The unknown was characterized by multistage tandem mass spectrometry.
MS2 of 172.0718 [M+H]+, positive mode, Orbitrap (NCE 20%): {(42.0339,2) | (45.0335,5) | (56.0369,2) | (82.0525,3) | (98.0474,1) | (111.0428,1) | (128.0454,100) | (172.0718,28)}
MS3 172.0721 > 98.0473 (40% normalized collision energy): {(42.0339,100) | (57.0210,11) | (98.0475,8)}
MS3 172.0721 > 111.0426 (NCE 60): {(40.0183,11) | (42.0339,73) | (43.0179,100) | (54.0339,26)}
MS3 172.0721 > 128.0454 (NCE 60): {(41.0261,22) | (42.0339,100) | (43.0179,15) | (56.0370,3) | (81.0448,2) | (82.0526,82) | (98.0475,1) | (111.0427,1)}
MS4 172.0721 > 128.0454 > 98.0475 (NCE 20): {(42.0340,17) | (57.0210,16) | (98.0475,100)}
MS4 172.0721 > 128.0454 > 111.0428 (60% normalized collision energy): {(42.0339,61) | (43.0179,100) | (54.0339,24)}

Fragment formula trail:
C6H10N3O3+ -(C2H5O2)-> C4H5N3O+
C6H10N3O3+ -(C2H4O)-> C4H6N3O2+ -(NO)-> C4H6N2O+
C6H10N3O3+ -(C2H4O)-> C4H6N3O2+ -(HO)-> C4H5N3O+
{"formula": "C6H9N3O3", "smiles": "[N+](=O)([O-])c1cnc(C)n1CCO", "name": "metronidazole"}
